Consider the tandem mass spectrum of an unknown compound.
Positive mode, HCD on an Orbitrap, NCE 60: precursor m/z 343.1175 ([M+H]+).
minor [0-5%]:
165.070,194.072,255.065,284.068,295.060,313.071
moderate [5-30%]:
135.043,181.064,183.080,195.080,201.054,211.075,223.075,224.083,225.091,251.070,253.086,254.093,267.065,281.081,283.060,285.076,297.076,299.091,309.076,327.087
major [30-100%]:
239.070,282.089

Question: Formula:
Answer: C19H18O6
Question: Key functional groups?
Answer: methoxy; benzene ring
Question: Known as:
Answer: Tetramethylkaempferol
Question: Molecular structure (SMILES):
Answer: COc1ccc(-c2oc3cc(OC)cc(OC)c3c(=O)c2OC)cc1
Question: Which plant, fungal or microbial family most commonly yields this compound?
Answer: Zingiberaceae
